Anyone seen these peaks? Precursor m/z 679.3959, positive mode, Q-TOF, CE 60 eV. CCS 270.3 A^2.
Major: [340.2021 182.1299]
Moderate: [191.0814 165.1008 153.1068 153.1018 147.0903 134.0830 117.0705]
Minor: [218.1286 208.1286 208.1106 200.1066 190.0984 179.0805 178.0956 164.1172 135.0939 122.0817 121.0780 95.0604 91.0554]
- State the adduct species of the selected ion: [2M+H]+
- Neutral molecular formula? C20H25N3O2
- Note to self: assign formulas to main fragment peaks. 182.1299 C9H16N3O+; 135.0939 C8H11N2+; 117.0705 C9H9+; 91.0554 C7H7+
- Which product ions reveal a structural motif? 91.0554 = benzyl/tropylium
- What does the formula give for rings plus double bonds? 10
- functional_groups: amide, alcohol, benzene ring, pyrrolidine, pyrazole
- Structural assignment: O=C(CCC=Cc1ccccc1)N1CC(CO)C(c2cnn(C)c2)C1
- Which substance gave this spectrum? 1-[(3S,4R)-3-(hydroxymethyl)-4-(1-methyl-1H-pyrazol-4-yl)pyrrolidin-1-yl]-5-phenylpent-4-en-1-one
